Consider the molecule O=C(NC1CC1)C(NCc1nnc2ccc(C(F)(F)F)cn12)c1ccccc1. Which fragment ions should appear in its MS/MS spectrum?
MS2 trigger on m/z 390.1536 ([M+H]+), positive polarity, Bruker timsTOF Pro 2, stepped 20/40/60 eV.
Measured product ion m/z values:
MZ | 79.0549 | 91.0547 | 103.0547 | 106.0657 | 118.0656 | 126.0154 | 128.0624 | 129.0703 | 141.0262 | 146.0216 | 146.0969 | 152.0313 | 161.0323 | 172.0374 | 174.0920 | 188.0434 | 200.0434 | 203.1182 | 305.1011 | 390.1539
INTENSITY | 4 | 15 | 22 | 78 | 10 | 4 | 8 | 28 | 5 | 21 | 53 | 3 | 3 | 4 | 7 | 40 | 100 | 71 | 39 | 34
annotation | - | C7H7+ | C8H7+ | C7H8N+ | C8H8N+ | - | - | - | - | - | C10H12N+ | - | - | - | C11H12NO+ | C7H5F3N3+ | C8H5F3N3+ | C12H15N2O+ | C15H12F3N4+ | C19H19F3N5O+
CCS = 191.8
